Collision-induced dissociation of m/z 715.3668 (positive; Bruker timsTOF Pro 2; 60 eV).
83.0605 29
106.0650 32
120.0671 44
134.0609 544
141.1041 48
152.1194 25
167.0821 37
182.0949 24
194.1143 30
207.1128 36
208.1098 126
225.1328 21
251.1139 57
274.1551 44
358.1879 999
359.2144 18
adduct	[2M+H]+
formula	C18H23N5O3
groups	amide, tertiary amine, pyridine, morpholine
smiles	Cc1noc(C2CN(C3CN(C(=O)Cc4ccncc4C)C3)CCO2)n1
